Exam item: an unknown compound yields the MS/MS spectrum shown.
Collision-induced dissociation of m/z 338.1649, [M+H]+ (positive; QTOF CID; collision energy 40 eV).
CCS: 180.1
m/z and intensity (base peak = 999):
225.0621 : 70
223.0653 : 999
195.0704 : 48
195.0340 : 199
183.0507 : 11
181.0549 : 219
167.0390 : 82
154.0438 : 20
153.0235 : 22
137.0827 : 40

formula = C15H23N5O2S
smiles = CC1CN(CCCNc2ncnc3c2NC(=O)CS3)CCCO1
